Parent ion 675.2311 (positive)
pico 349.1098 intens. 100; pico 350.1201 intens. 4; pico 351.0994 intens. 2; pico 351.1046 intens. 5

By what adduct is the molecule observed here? [2M+Na]+. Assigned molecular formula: C17H18N4OS. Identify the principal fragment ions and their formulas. 349.1098 C17H18N4NaOS+. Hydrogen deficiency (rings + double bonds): 11. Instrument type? Bruker timsTOF Pro 2. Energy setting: 20 eV. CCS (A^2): 265.9.
